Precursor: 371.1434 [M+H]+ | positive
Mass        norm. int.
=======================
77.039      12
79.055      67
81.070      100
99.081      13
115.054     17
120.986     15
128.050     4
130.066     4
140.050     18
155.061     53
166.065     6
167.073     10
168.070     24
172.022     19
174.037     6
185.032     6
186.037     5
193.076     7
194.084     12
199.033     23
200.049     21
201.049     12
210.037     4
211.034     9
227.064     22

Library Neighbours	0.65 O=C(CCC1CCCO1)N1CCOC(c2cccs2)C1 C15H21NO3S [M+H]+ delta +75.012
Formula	C20H22N2O3S
Fragments	199.033 C11H7N2S+, 81.070 C6H9+, 79.055 C6H7+
Groups	amide; nitrile; benzene ring; thiophene
Smiles	CC(OCC1CCCCO1)C(=O)Nc1sc(-c2ccccc2)cc1C#N
Instrument	Bruker timsTOF Pro 2
Collision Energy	60 eV
Ccs	192.0
